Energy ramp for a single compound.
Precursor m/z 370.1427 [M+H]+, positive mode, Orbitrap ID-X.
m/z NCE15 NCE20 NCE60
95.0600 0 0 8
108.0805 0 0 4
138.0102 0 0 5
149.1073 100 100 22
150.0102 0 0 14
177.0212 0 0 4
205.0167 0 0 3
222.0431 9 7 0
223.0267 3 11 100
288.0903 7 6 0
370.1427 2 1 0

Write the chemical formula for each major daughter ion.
149.1073 C9H13N2+
Formula:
C19H20ClN5O
Structural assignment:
c1nc(C(=O)N2CCCCC2c2cnn(C)c2)cn1-c1cccc(Cl)c1
